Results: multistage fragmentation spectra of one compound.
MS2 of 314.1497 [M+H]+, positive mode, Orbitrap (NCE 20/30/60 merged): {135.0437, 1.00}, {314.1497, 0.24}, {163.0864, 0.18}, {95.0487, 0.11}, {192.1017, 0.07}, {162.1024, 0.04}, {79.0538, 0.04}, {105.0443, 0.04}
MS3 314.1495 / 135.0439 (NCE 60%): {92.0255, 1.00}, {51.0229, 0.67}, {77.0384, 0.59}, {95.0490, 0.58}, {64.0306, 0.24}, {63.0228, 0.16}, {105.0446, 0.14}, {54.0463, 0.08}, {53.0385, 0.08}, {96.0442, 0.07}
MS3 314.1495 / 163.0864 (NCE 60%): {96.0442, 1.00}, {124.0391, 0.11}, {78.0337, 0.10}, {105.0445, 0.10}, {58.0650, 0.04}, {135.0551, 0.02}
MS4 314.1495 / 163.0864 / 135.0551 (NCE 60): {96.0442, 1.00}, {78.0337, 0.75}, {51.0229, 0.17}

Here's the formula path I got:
C17H20N3O3+, minus C9H13N3O gives C8H7O2+
C17H20N3O3+, minus C8H9NO2 gives C9H11N2O+, minus C2H4 gives C7H7N2O+
Provide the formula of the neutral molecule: C17H19N3O3
Connectivity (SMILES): n1ccccc1C(=O)NCCCNC(=O)c1ccccc1OC
